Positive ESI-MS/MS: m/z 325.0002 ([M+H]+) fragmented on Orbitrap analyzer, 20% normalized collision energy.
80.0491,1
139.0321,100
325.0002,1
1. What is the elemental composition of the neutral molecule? C13H13BrN2OS
2. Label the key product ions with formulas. 139.0321 C6H7N2S+
3. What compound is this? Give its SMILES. Cc1ccc(OCCSc2ncccn2)c(Br)c1
